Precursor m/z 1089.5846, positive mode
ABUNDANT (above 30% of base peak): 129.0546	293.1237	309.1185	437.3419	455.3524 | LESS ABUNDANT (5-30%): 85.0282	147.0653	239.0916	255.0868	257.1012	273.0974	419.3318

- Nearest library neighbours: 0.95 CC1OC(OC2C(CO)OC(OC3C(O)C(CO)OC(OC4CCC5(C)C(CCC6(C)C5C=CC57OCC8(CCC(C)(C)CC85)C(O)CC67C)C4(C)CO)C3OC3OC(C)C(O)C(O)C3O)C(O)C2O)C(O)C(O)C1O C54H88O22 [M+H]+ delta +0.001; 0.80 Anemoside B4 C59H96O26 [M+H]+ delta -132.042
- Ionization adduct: [M+H]+
- Formula: C54H88O22
- Peak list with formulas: 147.0653 C6H11O4+; 129.0546 C6H9O3+; 85.0282 C4H5O2+
- What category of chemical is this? Terpene glycosides
- Anyone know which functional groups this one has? alcohol; glycoside
- Give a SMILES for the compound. CC1OC(OC2C(OC3CCC4(C)C(CCC5(C)C4C=CC46OCC7(CCC(C)(C)CC74)C(OC4OC(C)C(O)C(O)C4O)CC56C)C3(C)CO)OC(CO)C(O)C2OC2OC(CO)C(O)C(O)C2O)C(O)C(O)C1O
- Which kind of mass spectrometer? Orbitrap ID-X
- Which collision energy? NCE 15
